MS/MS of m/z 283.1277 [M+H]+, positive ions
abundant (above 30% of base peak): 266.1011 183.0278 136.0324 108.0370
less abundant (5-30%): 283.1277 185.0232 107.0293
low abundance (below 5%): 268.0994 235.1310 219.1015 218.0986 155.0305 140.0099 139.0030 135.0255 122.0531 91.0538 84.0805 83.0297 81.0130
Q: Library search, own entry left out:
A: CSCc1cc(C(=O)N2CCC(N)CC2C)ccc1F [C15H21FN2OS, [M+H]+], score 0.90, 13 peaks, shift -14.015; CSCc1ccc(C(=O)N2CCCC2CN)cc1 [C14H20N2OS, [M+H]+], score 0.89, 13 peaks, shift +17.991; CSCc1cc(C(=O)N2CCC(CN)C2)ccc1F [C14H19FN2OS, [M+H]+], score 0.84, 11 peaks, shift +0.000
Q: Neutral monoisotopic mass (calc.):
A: 282.1202
Q: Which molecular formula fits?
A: C14H19FN2OS
Q: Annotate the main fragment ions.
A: 266.1011 C14H17FNOS+, 183.0278 C9H8FOS+, 136.0324 C8H5FO+, 108.0370 C7H5F+, 107.0293 C7H4F+
Q: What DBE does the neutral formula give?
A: 6
Q: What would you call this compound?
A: 1-{4-fluoro-3-[(methylsulfanyl)methyl]benzoyl}piperidin-3-amine
Q: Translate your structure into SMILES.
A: CSCc1cc(C(=O)N2CCCC(N)C2)ccc1F
Q: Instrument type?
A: Bruker timsTOF Pro 2
Q: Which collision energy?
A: stepped 20/40/60 eV
Q: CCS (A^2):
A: 170.7
